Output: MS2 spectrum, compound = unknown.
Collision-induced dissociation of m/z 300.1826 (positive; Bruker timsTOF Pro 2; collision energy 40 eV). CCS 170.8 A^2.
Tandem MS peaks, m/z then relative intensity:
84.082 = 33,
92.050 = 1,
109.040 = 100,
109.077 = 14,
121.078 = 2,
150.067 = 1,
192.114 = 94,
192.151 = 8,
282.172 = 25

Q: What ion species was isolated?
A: [M+H]+
Q: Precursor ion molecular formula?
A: C16H22N5O+
Q: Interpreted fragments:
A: 282.172 C16H20N5+, 192.151 C11H18N3+, 192.114 C10H14N3O+, 109.077 C6H9N2+, 109.040 C5H5N2O+, 84.082 C5H10N+
Q: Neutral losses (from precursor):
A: H2O (water) to 282.172
Q: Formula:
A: C16H21N5O
Q: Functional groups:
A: amide; pyridine; pyrrolidine; pyrazole
Q: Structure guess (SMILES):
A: Cc1cccc(NCC2CCCN2C(=O)c2cn[nH]c2C)n1
Q: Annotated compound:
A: 6-methyl-N-{[1-(5-methyl-1H-pyrazole-4-carbonyl)pyrrolidin-2-yl]methyl}pyridin-2-amine
